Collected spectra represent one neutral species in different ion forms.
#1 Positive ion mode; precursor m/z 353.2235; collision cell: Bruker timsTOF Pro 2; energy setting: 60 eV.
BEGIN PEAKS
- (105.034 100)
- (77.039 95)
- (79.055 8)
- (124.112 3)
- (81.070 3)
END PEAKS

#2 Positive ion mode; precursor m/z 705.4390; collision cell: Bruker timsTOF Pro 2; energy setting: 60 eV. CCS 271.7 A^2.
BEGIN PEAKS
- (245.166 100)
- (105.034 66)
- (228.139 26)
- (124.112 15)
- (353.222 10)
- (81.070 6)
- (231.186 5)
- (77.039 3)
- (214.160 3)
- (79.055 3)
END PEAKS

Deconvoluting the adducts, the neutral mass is 352.2162 from 353.2235 as [M+H]+, 352.2159 from 705.4390 as [2M+H]+.
Formula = C22H28N2O2
Fragments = from the [2M+H]+ precursor, 353.222 C22H29N2O2+, 245.166 C15H21N2O+, 228.139 C15H18NO+, 124.112 C8H14N+, 105.034 C7H5O+
Smiles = C#CCCCCC(=O)NC1(C2CCN(C(=O)c3ccccc3)CC2)CC1
Name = N-[1-(1-benzoylpiperidin-4-yl)cyclopropyl]hept-6-ynamide
